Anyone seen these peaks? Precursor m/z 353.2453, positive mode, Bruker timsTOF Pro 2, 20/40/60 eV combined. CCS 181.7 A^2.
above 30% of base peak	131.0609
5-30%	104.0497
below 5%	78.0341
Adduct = [M+H]+
Neutral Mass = 352.2375
Precursor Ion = C20H29N6+
Fragments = 131.0609 C8H7N2+, 104.0497 C7H6N+, 78.0341 C5H4N+
Formula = C20H28N6
Rdbe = 10
Groups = tertiary amine; pyridine; piperidine; pyrazole
Smiles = CN(Cc1cnn2ccccc12)CC1CCCN(C)C1c1cnn(C)c1
